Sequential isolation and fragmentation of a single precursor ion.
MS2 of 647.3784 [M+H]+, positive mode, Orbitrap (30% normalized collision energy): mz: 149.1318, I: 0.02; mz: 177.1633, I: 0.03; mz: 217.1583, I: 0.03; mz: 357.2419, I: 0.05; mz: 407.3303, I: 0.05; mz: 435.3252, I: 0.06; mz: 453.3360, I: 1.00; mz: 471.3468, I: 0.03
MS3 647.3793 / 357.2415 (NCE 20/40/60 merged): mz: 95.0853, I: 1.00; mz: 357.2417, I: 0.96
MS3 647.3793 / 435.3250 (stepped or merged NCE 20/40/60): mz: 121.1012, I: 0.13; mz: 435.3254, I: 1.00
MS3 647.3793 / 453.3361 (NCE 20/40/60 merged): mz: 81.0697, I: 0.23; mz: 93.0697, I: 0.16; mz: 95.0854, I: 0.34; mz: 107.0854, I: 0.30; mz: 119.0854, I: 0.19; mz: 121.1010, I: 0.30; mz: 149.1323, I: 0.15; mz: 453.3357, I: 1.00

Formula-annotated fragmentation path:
C36H55O10+, minus C13H22O7 gives C23H33O3+
C36H55O10+, minus C6H12O8 gives C30H43O2+
C36H55O10+, minus C6H10O7 gives C30H45O3+
Q: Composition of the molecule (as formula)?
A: C36H54O10
Q: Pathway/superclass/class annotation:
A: Terpenoids > Triterpenoids > Oleanane triterpenoids
Q: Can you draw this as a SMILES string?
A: CC1(C(=O)O)CCC2(C)CCC3(C)C(=CC(=O)C4C5(C)CCC(OC6OC(C(=O)O)C(O)C(O)C6O)C(C)(C)C5CCC43C)C2C1
Q: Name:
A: Monoglucuronylglycyrrhetinic acid
Q: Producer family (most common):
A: Fabaceae
